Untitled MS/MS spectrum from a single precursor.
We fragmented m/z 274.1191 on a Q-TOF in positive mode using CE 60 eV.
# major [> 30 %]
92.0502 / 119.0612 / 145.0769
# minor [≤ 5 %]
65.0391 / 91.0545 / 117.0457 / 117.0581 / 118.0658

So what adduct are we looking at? [M+H]+. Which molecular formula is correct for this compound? C14H15N3O3. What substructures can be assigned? carboxylic acid, amide, pyridine, imidazole. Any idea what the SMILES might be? Cc1cccn2cc(CNC(=O)C3(C(=O)O)CC3)nc12.
